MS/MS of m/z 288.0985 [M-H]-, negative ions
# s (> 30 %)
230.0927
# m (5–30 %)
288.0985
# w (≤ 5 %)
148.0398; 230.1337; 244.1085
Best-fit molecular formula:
C14H15N3O4
Fragmentation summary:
244.1085 C13H14N3O2-; 230.0927 C12H12N3O2-
Which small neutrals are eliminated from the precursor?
CO2 (carbon dioxide) to 244.1085
How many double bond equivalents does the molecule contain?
9
Enter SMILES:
Cc1cc(C(=O)Nc2cccc(OCC(=O)O)c2)n(C)n1
Instrument:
Orbitrap ID-X
CE:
20% (normalized)
